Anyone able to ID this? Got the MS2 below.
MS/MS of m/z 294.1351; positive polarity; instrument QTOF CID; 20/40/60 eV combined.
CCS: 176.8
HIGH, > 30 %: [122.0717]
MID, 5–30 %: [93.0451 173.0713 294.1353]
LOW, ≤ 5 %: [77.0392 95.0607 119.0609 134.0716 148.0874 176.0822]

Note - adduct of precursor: [M+H]+
Elemental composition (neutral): C16H15N5O
Propose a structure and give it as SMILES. Cc1cnc(N2CC(c3nc(-c4ccccc4)no3)C2)nc1
